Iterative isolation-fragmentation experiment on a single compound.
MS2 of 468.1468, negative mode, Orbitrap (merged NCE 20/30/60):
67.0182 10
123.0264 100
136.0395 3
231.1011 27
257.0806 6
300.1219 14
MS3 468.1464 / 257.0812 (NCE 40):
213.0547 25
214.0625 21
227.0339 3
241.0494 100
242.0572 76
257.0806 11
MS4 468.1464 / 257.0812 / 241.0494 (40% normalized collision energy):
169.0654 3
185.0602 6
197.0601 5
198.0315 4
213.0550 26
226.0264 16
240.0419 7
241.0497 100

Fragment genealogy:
C25H26NO6S-, minus C10H13NO2S gives C15H13O4-, minus CH4 gives C14H9O4-
ADDUCT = [M-H]-
FORMULA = C25H27NO6S
CLASS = Carboxylic acids and derivatives
SMILES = COc1ccc2c(C)c(CCC(=O)NC(CSCc3ccccc3)C(=O)O)c(=O)oc2c1C
NAME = EiM07-20368
